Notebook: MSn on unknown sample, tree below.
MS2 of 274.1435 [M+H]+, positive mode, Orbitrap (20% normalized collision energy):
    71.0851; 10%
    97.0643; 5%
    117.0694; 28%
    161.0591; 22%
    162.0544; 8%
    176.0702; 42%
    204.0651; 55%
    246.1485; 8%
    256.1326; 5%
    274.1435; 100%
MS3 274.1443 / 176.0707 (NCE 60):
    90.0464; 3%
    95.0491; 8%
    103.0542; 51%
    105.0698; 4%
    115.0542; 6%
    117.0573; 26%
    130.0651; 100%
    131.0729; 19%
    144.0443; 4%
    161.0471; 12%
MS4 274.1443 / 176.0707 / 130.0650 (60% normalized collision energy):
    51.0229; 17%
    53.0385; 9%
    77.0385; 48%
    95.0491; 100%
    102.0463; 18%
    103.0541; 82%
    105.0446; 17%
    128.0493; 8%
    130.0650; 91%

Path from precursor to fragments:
C16H20NO3+, minus C6H10O gives C10H10NO2+, minus CH2O2 gives C9H8N+
{"formula": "C16H19NO3", "smiles": "O=C(N1CCc2c(cccc2C(=O)O)C1)C1(CC)CC1"}
